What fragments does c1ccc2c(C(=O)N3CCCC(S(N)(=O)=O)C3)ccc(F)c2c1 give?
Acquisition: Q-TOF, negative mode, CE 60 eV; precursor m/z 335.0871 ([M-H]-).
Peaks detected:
{"moz": [61.969, 78.972, 173.025, 212.047],
 "i": [401, 999, 29, 287],
 "label": ["NOS-", "HNO2S-", "", ""]}
